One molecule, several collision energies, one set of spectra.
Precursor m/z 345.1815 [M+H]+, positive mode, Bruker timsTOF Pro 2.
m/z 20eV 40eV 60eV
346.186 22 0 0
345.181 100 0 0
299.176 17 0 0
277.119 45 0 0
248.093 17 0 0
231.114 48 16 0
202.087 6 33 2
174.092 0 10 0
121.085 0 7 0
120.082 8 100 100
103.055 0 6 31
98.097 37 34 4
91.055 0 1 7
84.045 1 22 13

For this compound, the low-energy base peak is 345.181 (C19H25N2O4+) and the high-energy base peak is 120.082 (C8H10N+).
{"formula": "C19H24N2O4", "smiles": "c1cccc(CC(NC(=O)C2CC(=O)N(C3CCCC3)C2)C(=O)O)c1"}
